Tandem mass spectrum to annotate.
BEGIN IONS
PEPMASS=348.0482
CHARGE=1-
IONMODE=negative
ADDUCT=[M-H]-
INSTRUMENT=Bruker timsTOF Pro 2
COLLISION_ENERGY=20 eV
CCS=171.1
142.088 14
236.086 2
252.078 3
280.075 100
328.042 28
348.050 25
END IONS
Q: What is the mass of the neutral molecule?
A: 349.0551
Q: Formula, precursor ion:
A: C14H16ClFNO4S-
Q: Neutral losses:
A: FH (hydrogen fluoride) to 328.042
Q: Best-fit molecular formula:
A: C14H17ClFNO4S
Q: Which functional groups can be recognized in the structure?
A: carboxylic acid, sulfonamide, benzene ring, piperidine, aryl fluoride, aryl chloride
Q: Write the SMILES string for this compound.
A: O=S(=O)(Cc1c(F)cccc1Cl)N1CCCC(CC(=O)O)C1
